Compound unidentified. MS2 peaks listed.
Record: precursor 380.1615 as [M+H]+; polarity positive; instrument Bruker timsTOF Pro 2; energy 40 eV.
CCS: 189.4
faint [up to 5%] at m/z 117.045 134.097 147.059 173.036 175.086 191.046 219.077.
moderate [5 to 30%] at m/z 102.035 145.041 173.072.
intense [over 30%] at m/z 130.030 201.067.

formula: C21H21N3O4
smiles: c1(=O)c2ccccc2c(C(=O)OCC(=O)Nc2c(C)cccc2C)nn1CC
